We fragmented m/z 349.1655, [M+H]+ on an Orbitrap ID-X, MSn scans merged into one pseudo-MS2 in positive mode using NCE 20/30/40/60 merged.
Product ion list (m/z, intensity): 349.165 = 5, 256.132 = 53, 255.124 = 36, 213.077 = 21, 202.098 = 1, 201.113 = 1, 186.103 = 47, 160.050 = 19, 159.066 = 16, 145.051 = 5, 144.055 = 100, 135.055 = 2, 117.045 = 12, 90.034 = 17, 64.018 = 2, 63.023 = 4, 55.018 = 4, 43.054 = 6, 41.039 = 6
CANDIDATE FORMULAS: C12H21F5N4O2 (-0.7 ppm), C20H20N4O2 (-1.2 ppm), C10H26F2N6OS2 (+1.3 ppm); 31 CHNOPSFCl formulas within 5 ppm
FORMULA: C20H20N4O2
FRAGMENTS: 255.124 C14H15N4O+; 213.077 C11H9N4O+; 159.066 C8H7N4+; 117.045 C7H5N2+; 41.039 C3H5+
SMILES: n1(CCC)cnc2ccc(-c3noc(C(C)Oc4ccccc4)n3)cc21
NAME: 6-[5-(1-PHENOXYETHYL)-1,2,4-OXADIAZOL-3-YL]-1-PROPYL-1H-1,3-BENZODIAZOLE
